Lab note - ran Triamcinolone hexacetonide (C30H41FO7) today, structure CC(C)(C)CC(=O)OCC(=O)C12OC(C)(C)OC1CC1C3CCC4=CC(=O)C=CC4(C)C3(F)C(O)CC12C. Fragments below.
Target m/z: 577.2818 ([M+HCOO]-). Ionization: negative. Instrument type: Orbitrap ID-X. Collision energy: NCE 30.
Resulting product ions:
<pre>
- [44.9977,24.5] "CHO2-"
- [115.0760,17.7] "C6H11O2-"
- [357.1492,100.0]
- [511.2684,10.0] "C30H39O7-"
</pre>
